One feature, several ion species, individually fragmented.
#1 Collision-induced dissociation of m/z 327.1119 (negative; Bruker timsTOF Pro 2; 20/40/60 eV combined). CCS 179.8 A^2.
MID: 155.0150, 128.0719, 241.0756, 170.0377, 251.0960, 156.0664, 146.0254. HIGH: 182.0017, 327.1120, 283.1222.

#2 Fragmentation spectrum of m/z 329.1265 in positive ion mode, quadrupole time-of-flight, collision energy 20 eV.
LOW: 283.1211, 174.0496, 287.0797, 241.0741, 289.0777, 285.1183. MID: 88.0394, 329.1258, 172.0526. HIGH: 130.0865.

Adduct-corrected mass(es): 328.1192 from 327.1119 as [M-H]-; 328.1192 from 329.1265 as [M+H]+.
FORMULA: C15H21ClN2O4
FRAGMENTS: from the [M-H]- precursor, 283.1222 C14H20ClN2O2-, 241.0756 C11H14ClN2O2-, 182.0017 C8H5ClNO2-, 170.0377 C8H9ClNO-, 128.0719 C6H10NO2-
SMILES: COc1cc(Cl)c(C)cc1NC(=O)CN(CC(=O)O)C(C)C
